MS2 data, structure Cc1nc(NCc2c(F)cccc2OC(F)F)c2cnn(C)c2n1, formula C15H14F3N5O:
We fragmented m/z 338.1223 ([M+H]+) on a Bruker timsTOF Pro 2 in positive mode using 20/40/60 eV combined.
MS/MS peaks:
{338.123;100,127.036;81,175.037;31,125.040;29,109.045;15,147.067;12,298.110;11,101.020;6,174.077;5,107.030;5,97.045;5,77.039;4}
